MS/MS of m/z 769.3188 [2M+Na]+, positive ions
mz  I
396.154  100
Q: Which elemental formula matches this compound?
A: C19H23N3O5
Q: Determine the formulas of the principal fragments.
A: 396.154 C19H23N3NaO5+
Q: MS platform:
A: Bruker timsTOF Pro 2
Q: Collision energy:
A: 60 eV
Q: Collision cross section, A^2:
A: 262.9
